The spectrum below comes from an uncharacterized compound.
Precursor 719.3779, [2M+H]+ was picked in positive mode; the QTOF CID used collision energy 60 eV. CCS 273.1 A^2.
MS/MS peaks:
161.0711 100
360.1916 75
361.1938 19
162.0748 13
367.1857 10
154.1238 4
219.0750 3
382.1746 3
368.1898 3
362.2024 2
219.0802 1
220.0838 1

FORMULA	C19H25N3O4
SMILES	O=C(OCC(=O)N1CCOC2CCCCC21)c1ccc(NC2CC2)nc1
